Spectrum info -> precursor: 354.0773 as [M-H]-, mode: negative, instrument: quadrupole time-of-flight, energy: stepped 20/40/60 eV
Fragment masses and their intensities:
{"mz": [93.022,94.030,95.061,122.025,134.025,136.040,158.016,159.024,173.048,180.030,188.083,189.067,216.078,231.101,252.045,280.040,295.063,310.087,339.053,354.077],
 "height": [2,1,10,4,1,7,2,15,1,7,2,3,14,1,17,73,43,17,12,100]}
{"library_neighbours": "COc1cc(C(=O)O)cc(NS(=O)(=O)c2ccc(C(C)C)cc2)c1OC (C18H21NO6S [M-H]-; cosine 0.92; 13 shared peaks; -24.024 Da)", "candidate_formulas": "C14H23ClFNO2S2 (+0.8 ppm), C14H17N3O6S (+2.2 ppm), C10H17N3O11 (-4.9 ppm), C11H13N7O7 (-8.6 ppm), C11H18F5NO4S (-8.7 ppm); 113 CHNOPSFCl formulas within 10 ppm", "formula": "C14H17N3O6S", "precursor_ion": "C14H16N3O6S-", "fragments": "339.053 C13H13N3O6S-; 310.087 C13H16N3O4S-; 280.040 C11H10N3O4S-; 136.040 C7H6NO2-; 95.061 C5H7N2-", "neutral_losses": "CH3 (a methyl radical) to 339.053, CO2 (carbon dioxide) to 310.087", "smiles": "COc1cc(C(=O)O)cc(NS(=O)(=O)c2cnn(C)c2C)c1OC"}
